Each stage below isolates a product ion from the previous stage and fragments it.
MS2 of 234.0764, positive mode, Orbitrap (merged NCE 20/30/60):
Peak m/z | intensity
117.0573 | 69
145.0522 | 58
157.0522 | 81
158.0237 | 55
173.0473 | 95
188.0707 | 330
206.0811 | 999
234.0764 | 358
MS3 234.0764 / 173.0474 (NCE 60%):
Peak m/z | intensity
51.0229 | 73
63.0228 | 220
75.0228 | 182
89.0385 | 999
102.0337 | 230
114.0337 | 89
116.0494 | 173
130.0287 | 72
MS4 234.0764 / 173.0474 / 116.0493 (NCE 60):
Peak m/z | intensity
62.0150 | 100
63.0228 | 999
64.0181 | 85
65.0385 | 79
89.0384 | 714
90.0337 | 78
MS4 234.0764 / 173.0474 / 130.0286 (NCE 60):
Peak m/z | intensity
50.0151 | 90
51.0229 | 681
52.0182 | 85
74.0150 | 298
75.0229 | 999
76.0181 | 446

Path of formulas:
C12H12NO4+, minus C2H5O2 gives C10H7NO2+, minus C2H3O gives C8H4NO+
ADDUCT: [M+H]+
FORMULA: C12H11NO4
SMILES: c12ccc(C(=O)O)nc1cc(OC)c(OC)c2
